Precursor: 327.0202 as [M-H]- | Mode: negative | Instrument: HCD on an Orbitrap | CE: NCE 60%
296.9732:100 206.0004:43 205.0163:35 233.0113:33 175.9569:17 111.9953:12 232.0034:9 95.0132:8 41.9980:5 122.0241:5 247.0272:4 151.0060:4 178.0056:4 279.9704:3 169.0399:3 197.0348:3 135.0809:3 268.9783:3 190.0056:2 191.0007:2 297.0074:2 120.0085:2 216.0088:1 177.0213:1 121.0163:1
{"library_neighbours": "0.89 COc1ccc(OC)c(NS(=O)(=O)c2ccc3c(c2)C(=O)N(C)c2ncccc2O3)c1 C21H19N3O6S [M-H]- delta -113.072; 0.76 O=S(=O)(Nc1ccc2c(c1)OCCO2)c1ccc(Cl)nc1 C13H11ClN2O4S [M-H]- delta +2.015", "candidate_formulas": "C10H15F2N2O2PS2 (-1.8 ppm), C14H14ClO5P (+2.3 ppm), C13H13ClN2O4S (-3.0 ppm), C13H19Cl2FS2 (-4.4 ppm), C17H4F4N2O (+4.6 ppm); 59 CHNOPSFCl formulas within 5 ppm", "formula": "C13H13ClN2O4S", "fragments": "296.9732 C11H6ClN2O4S-, 175.9569 C5H3ClNO2S-, 111.9953 C5H3ClN-", "smiles": "COc1ccc(OC)c(NS(=O)(=O)c2ccc(Cl)nc2)c1"}
